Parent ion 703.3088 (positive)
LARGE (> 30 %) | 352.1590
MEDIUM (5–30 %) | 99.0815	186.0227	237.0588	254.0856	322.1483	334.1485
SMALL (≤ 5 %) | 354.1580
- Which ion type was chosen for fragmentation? [2M+H]+
- Formula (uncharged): C18H25NO4S
- formula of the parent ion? C36H51N2O8S2+
- For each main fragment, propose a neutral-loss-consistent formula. 352.1590 C18H26NO4S+; 254.0856 C12H16NO3S+; 237.0588 C12H13O3S+
- Connectivity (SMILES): O=C(NCC1(CCO)CC1)c1ccc(S(=O)(=O)C2CCCC2)cc1
- Instrument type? Bruker timsTOF Pro 2
- Which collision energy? 20/40/60 eV combined
- Collision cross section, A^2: 263.5
